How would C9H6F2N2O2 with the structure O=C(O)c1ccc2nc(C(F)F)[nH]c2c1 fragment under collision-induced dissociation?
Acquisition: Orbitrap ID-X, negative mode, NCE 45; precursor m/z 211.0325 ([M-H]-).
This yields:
strong (>30%): 147.0357 [C8H4FN2-]
medium (5-30%): 127.0295 [C8H3N2-] 167.0417 [C8H5F2N2-] 191.0254 [C9H4FN2O2-]
weak (<5%): 119.0298 211.0315 [C9H5F2N2O2-]
